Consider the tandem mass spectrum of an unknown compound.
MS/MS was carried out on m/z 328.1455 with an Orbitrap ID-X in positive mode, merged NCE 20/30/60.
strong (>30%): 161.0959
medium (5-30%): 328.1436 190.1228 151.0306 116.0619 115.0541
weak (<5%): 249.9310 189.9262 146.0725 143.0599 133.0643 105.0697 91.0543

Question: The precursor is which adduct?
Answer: [M+H-H2O]+
Question: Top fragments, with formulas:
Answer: 190.1228 C12H16NO+; 161.0959 C11H13O+; 151.0306 C9H8Cl+; 116.0619 C9H8+; 115.0541 C9H7+
Question: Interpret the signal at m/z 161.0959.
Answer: C11H13O+
Question: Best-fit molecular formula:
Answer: C20H24ClNO2
Question: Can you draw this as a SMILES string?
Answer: C(C)(C)(C)c1ccc(C(=O)NCCC(O)c2cccc(Cl)c2)cc1
Question: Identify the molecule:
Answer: 4-tert-butyl-N-[3-(3-chlorophenyl)-3-hydroxypropyl]benzamide
